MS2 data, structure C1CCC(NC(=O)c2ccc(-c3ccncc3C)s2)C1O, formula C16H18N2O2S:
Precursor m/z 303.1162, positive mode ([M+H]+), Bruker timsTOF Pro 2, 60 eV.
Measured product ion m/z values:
**strong, over 30%** 118.0656,130.0656,174.0381 [C10H8NS+],176.0536 [C10H10NS+]
**medium, 5 to 30%** 91.0546,117.0579,134.0190,142.0659,143.0735,160.0223 [C9H6NS+],175.0453 [C10H9NS+],219.0600 [C11H11N2OS+]
